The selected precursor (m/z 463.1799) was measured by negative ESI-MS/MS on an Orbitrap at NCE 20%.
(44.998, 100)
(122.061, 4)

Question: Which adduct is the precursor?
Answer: [M+HCOO]-
Question: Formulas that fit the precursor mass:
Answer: C21H24F2N4O3 (+0.1 ppm), C13H28F2N6O5S (+1.7 ppm), C18H37Cl2O4P (+2.5 ppm), C16H28ClFN8S (-3.2 ppm); 70 CHNOPSFCl formulas within 5 ppm
Question: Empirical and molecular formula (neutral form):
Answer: C21H24F2N4O3
Question: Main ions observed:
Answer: 122.061 C7H8NO-
Question: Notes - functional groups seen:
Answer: lactam, urea, benzene ring, aryl fluoride
Question: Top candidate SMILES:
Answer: O=C(NCc1noc2c1CCCC2)NC1CCCN(Cc2ccc(F)cc2F)C1=O
